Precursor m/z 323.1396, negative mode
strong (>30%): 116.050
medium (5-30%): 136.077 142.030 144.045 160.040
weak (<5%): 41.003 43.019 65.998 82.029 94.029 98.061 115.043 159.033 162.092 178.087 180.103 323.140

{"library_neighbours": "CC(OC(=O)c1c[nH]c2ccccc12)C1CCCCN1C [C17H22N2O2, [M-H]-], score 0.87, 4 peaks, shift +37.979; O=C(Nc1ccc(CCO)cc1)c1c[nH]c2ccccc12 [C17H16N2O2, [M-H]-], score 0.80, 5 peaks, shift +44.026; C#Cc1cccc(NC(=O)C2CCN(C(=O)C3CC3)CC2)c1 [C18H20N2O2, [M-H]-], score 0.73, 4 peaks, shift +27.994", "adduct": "[M-H]-", "neutral_mass": "324.1474", "formula": "C19H20N2O3", "fragments": "160.040 C9H6NO2-; 144.045 C9H6NO-; 142.030 C9H4NO-; 136.077 C8H10NO-; 116.050 C8H6N-", "class": "Indoles and derivatives / Indolecarboxylic acids and derivatives", "groups": "ester; ketone; tertiary amine; benzene ring; indole; piperidine", "name": "dolasetron", "smiles": "O=C(OC1CC2CC3CC(C1)N2CC3=O)c1c[nH]c2ccccc12", "instrument": "Orbitrap ID-X", "collision_energy": "NCE 60%"}
